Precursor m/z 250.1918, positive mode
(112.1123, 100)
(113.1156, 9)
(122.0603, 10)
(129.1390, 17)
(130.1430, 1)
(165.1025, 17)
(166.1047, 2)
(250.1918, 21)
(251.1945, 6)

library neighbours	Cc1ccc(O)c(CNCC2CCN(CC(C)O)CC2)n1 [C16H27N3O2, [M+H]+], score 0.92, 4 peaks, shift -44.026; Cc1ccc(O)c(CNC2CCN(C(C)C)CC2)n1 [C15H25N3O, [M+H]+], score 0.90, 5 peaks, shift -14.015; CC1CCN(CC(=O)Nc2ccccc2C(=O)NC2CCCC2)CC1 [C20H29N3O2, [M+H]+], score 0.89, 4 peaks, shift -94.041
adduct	[M+H]+
neutral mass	249.1841
candidate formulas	C14H23N3O (+1.7 ppm), C11H24FN3O2 (-2.9 ppm), C7H20FN9 (+7.8 ppm); 5 CHNOPSFCl formulas within 10 ppm
formula	C14H23N3O
fragments	165.1025 C9H13N2O+, 129.1390 C7H17N2+, 122.0603 C7H8NO+, 112.1123 C7H14N+
neutral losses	C5H11N (piperidine) to 165.1025
smiles	Cc1ccc(O)c(CNCCN2CCCCC2)n1
instrument	Bruker timsTOF Pro 2
collision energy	20 eV
ccs	156.8
